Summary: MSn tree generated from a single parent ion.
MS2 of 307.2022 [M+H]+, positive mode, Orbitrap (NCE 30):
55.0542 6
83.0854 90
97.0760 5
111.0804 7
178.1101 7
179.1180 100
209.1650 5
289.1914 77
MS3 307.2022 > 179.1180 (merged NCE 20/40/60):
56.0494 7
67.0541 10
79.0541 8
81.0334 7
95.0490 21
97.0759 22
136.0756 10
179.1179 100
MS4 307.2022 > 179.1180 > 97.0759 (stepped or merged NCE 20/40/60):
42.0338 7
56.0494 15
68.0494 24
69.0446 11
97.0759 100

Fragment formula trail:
C17H27N2O3+ -(C7H12O2)-> C10H15N2O+ -(C5H6O)-> C5H9N2+
{"formula": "C17H26N2O3", "smiles": "O=C(C1CCCCC1)N1CCN(CC(O)c2ccco2)CC1"}
